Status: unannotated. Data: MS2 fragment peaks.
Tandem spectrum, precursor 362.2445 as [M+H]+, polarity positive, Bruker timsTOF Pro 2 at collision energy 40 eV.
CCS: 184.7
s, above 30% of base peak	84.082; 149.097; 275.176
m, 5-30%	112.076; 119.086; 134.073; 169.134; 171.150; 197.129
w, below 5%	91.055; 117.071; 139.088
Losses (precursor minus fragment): C4H9NO (morpholine) to 275.176. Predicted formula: C20H31N3O3. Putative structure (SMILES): COc1ccc(C)cc1CCNC(=O)N1CCCC1CN1CCOCC1.
